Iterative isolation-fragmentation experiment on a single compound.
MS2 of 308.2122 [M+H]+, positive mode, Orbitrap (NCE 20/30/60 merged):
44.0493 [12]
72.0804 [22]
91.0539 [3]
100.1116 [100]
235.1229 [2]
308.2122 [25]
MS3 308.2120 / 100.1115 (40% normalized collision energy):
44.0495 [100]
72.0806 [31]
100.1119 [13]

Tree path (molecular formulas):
C20H26N3+, minus C14H12N2 gives C6H14N+
Provide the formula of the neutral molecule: C20H25N3. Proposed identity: RL4C6UA9R2. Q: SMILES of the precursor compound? CCN(CC)CCn1c(Cc2ccccc2)nc2ccccc21.
